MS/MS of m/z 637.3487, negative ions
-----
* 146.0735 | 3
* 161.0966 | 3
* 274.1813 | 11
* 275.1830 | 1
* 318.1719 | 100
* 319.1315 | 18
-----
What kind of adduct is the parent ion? [2M-H]-. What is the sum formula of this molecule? C18H25NO4. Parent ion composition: C36H49N2O8-. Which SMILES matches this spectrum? C1(c2ccc(OC)cc2)C(C(=O)O)CCC(=O)N1CC(C)(C)C. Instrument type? Bruker timsTOF Pro 2. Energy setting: stepped 20/40/60 eV. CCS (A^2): 272.3.
